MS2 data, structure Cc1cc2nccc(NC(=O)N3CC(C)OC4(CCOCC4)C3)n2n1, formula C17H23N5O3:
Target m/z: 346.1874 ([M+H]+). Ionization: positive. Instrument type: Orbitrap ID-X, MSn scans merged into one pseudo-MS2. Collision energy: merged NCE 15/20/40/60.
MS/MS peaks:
Mass	Relative intensity	ion
175.0614	100	C8H7N4O+
172.1331	62	C9H18NO2+
160.0379	69	C7H4N4O+
152.0453	8
148.0504	13
132.0556	6	C7H6N3+
124.1119	11	C8H14N+
117.0321	27	C6H3N3+
105.0446	32
97.0647	14	C6H9O+
90.0212	39
78.0337	20	C5H4N+
69.0698	8	C5H9+
67.0541	11	C5H7+
67.0290	21	C3H3N2+
66.0212	8	C3H2N2+
58.0650	7	C3H8N+
54.0338	25	C3H4N+
52.0181	18	C3H2N+
41.0386	7	C3H5+
